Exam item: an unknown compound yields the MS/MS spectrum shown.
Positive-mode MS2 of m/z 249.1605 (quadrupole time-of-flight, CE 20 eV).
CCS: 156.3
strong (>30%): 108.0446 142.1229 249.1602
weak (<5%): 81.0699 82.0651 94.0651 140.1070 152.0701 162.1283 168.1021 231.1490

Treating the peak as [M+H]+ leaves a neutral of 249.1605 - 1.0073 = 248.1532 Da.
Within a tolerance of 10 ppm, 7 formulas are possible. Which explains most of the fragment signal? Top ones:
C11H21FN2O3 -1.6 ppm, 25%
C14H20N2O2 +3.0 ppm, 100%
C9H21ClN6 +6.5 ppm, 71%
C7H17FN8O +9.2 ppm, 8%
Evidence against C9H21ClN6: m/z 231.1490 is matched only by C14H19N2O+ from C14H20N2O2.
Most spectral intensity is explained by C14H20N2O2; it sits at +3.0 ppm with RDBE 6.
How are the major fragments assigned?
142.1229 C8H16NO+, loss of C6H5NO
108.0446 C6H6NO+, loss of C8H15NO
Spectrum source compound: Cc1[nH]ccc1C(=O)N1CCOC2(CCCC2)C1, C14H20N2O2.
